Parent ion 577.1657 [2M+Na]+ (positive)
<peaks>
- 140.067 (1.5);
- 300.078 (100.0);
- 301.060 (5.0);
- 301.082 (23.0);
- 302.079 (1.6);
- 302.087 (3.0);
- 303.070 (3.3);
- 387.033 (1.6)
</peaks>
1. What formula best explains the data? C13H15N3O2S
2. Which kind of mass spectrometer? Bruker timsTOF Pro 2
3. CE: 20 eV
4. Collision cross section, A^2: 224.7
